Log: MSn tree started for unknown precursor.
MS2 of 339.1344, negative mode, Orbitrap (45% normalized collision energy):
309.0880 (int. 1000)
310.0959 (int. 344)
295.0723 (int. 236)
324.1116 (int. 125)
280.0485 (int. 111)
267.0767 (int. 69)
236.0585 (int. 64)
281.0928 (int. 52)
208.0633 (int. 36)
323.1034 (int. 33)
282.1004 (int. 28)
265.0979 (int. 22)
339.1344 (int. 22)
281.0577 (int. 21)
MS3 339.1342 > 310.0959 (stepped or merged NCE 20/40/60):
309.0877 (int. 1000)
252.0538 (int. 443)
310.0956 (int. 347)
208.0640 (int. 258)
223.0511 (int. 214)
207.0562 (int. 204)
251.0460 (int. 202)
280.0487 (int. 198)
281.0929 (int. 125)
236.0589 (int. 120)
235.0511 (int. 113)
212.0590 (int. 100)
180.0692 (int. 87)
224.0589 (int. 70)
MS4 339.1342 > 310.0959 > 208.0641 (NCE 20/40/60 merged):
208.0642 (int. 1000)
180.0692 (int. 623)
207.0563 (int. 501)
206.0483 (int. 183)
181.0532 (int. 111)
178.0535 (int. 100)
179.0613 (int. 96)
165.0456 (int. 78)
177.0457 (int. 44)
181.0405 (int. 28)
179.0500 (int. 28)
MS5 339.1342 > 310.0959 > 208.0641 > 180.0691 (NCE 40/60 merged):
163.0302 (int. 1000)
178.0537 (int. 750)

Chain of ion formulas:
C19H19N2O4- -(C2H5)-> C17H14N2O4-
Adduct	[M-H]-
Formula	C19H20N2O4
Smiles	CCOc1ccc(-c2[nH]ncc2-c2ccc(OC)c(OC)c2)c(O)c1
